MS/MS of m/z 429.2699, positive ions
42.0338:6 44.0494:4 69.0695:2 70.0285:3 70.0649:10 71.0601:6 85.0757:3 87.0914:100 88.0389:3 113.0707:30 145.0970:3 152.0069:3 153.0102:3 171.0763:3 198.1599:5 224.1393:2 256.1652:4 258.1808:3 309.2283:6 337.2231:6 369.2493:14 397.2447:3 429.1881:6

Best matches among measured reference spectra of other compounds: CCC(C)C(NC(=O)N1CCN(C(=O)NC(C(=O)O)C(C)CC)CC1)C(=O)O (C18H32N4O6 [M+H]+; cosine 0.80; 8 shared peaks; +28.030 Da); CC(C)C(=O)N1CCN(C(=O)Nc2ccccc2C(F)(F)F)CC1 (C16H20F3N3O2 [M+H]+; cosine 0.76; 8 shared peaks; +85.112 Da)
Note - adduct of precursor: [M+H]+
Give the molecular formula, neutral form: C20H36N4O6
Annotate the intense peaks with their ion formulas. 369.2493 C18H33N4O4+, 113.0707 C5H9N2O+, 87.0914 C4H11N2+
Top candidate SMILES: CCC(C)C(NC(=O)N1CCN(C(=O)NC(C(=O)OC)C(C)CC)CC1)C(=O)OC
Which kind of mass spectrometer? Orbitrap ID-X, MSn scans merged into one pseudo-MS2
Energy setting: merged NCE 15/20/30/40/60
